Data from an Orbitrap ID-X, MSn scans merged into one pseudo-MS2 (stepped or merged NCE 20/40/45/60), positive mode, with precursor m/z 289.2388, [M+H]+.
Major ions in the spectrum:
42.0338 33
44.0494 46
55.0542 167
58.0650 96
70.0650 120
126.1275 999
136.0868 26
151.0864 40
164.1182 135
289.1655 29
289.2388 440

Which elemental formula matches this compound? C17H28N4
Annotated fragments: 164.1182 C9H14N3+; 126.1275 C8H16N+; 70.0650 C4H8N+; 58.0650 C3H8N+; 55.0542 C4H7+; 44.0494 C2H6N+; 42.0338 C2H4N+
Top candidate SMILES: Cc1nc2c(c(NC(C)C3CCN(C)CC3)n1)CCCC2
Name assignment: 2-methyl-N-[1-(1-methylpiperidin-4-yl)ethyl]-5,6,7,8-tetrahydroquinazolin-4-amine
